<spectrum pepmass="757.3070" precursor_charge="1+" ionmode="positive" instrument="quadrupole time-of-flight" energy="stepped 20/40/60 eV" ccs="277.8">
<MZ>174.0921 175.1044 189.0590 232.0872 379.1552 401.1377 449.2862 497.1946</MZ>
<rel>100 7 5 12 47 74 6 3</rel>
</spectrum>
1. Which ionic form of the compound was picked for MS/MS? [2M+H]+
2. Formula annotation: C21H19FN4O2
3. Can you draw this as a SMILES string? CC(NC(=O)c1ccn(-c2ccc(F)cc2)n1)c1ccc2c(c1)CCC(=O)N2
